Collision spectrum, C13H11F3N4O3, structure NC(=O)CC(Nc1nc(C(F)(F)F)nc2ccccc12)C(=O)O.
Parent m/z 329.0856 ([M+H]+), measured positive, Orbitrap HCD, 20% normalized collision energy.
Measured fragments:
329.0855 (100), 312.0591 (32), 284.0642 (3), 283.0801 (24), 270.0483 (8), 266.0533 (5), 240.0742 (5), 214.0585 (4), 87.0550 (7)
